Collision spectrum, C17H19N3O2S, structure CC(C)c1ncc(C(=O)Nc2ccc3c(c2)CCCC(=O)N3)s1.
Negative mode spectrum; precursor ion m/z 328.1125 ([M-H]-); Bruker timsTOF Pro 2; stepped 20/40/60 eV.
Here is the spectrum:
126.038 / 13
157.041 / 10
159.057 / 30
201.067 / 100
328.113 / 78
